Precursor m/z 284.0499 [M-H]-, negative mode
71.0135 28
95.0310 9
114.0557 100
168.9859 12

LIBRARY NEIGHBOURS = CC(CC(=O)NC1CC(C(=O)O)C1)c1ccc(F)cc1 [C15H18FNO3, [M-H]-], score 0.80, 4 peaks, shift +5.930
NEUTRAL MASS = 285.0568
CANDIDATE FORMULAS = C13H13ClFNO3 (+1.3 ppm), C12H13FNO4P (+1.9 ppm), C9H12ClN7S (+2.9 ppm), C12H16NO3PS (-5.9 ppm), C6H10ClF2N7O2 (+6.7 ppm); 41 CHNOPSFCl formulas within 10 ppm
FORMULA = C13H13ClFNO3
FRAGMENTS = 168.9859 C8H3ClFO-, 114.0557 C5H8NO2-, 71.0135 C3H3O2-
SMILES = O=C(Cc1ccc(F)cc1Cl)NC1CC(C(=O)O)C1
NAME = (1s,3s)-3-[2-(2-chloro-4-fluorophenyl)acetamido]cyclobutane-1-carboxylic acid
INSTRUMENT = Bruker timsTOF Pro 2
COLLISION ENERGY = 60 eV
CCS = 162.8
